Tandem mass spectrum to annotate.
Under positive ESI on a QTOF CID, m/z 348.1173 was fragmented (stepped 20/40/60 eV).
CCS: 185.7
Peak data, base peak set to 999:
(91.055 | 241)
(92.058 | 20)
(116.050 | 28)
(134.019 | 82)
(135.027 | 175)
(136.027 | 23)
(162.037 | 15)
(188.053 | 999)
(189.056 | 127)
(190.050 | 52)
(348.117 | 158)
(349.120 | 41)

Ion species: [M+H]+. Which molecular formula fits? C20H17N3OS. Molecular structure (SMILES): CC(NC(=O)Cc1ccc(C#N)cc1)c1nc(-c2ccccc2)cs1.
